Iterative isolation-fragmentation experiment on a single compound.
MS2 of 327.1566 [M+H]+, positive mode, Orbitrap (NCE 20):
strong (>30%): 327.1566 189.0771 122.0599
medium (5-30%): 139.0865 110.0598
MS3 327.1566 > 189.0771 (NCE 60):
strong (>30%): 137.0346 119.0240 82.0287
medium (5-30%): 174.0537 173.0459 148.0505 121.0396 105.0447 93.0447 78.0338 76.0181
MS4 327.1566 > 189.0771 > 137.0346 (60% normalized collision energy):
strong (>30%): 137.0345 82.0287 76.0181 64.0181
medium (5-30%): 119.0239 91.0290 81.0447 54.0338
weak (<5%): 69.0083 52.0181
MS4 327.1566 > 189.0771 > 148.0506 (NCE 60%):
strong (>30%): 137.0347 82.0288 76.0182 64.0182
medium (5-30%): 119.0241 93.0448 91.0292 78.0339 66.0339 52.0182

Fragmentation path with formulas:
C16H19N6O2+ -(C7H10N2O)-> C9H9N4O+ -(C2H3N)-> C7H6N3O+
FORMULA	C16H18N6O2
SMILES	COc1ncccc1CNC(=O)Nc1cnc2c(c1)c(C)nn2C
